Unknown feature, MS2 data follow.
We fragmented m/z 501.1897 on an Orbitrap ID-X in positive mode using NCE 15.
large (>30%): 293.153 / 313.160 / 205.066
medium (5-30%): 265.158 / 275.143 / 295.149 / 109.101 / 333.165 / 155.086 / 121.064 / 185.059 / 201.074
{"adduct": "[M+H]+", "formula": "C25H31F3O5S", "groups": "ester, ketone, alcohol, thioether, steroid-type tetracycle", "smiles": "CCC(=O)OC1(C(=O)SCF)C(C)CC2C3CC(F)C4=CC(=O)C=CC4(C)C3(F)C(O)CC21C", "name": "Fluticasone propionate"}
